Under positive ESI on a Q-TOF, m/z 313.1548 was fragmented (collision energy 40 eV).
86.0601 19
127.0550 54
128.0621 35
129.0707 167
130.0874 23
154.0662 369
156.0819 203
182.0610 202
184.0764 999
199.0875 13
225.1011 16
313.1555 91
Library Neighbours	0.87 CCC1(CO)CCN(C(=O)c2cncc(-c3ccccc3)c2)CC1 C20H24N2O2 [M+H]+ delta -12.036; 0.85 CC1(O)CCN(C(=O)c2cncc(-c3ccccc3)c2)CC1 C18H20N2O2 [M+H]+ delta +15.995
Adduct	[M+H]+
Formula	C18H20N2O3
Fragments	184.0764 C12H10NO+, 182.0610 C12H8NO+, 156.0819 C11H10N+, 154.0662 C11H8N+
Name	[5-methyl-4-(5-phenylpyridine-3-carbonyl)morpholin-2-yl]methanol
Smiles	c1ccccc1-c1cncc(C(=O)N2CC(CO)OCC2C)c1
